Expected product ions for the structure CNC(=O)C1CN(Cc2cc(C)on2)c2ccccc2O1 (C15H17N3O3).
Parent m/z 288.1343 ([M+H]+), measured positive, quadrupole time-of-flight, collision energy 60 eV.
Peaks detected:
120.0445:100,
133.0525:70,
104.0498:62,
134.0595:45,
105.0574:43,
146.0601:39,
106.0650:34,
91.0546:34,
77.0388:34,
162.0548:34,
93.0338:31,
116.0497:22,
79.0547:18,
117.0566:18,
144.0443:17,
174.0559:16,
118.0653:15,
119.0368:14,
160.0393:13,
132.0447:12
Ion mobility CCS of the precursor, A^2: 161.9
